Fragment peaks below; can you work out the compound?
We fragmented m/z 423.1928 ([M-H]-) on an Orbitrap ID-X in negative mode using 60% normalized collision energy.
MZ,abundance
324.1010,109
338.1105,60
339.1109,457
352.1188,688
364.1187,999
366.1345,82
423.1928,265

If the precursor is [M-H]-, then M = 423.1928 + 1.0073 = 424.2001 Da.
With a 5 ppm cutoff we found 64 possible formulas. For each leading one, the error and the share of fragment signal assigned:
C17H28N8O3S -1.0 ppm, 93%
C25H32N2S2 -1.4 ppm, 93%
C21H29FN2O6 -2.1 ppm, 98%
C25H24N6O -2.6 ppm, 98%
Coverage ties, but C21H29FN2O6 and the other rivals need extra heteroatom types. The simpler C25H24N6O is right (-2.6 ppm; RDBE 17).
Fragments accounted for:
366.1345 C22H16N5O-, loss of C3H7N
364.1187 C22H14N5O-, loss of C3H9N
352.1188 C21H14N5O-, loss of C4H9N
339.1109 C20H13N5O-, loss of C5H10N
324.1010 C20H12N4O-, loss of C5H11N2
The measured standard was meta-Hoechst (C25H24N6O), SMILES CN1CCN(c2ccc3nc(-c4ccc5nc(-c6cccc(O)c6)[nH]c5c4)[nH]c3c2)CC1.
